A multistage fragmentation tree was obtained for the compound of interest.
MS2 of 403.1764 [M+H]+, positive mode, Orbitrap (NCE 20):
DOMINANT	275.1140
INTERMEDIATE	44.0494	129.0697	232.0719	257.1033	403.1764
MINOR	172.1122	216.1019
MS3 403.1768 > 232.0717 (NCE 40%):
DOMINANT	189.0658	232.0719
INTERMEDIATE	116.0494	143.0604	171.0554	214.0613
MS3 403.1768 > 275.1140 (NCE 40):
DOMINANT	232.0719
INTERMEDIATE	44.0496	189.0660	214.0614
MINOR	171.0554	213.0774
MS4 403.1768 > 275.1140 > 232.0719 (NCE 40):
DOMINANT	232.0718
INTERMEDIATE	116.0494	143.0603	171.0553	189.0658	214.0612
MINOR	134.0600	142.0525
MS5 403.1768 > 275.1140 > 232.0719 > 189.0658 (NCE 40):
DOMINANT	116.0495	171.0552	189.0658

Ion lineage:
C23H23N4O3+ -(C12H13N)-> C11H10N3O3+
C23H23N4O3+ -(C10H8)-> C13H15N4O3+ -(C2H5N)-> C11H10N3O3+ -(CHNO)-> C10H9N2O2+
{"formula": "C23H22N4O3", "smiles": "NC(=O)c1cc(C(=O)N2CCOC3(CCc4ccccc43)C2)nn1-c1ccccc1"}
